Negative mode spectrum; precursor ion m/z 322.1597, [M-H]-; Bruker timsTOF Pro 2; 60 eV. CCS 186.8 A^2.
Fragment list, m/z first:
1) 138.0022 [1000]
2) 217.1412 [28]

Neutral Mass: 323.1667
Formula: C16H25N3O2S
Rdbe: 6
Groups: amide, urea, thiophene, long alkyl chain
Smiles: c1(C)sc(C(=O)NCC)cc1NC(=O)N1CCCCCCC1
